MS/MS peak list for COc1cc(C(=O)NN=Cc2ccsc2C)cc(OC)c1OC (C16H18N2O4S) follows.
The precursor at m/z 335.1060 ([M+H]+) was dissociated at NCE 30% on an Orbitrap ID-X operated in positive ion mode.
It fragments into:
80.049; 30
96.080; 8
124.021; 31 [C6H6NS+]
167.027; 24 [C7H7N2OS+]
194.081; 8 [C10H12NO3+]
195.065; 100 [C10H11O4+]
226.074; 13
335.106; 8 [C16H19N2O4S+]
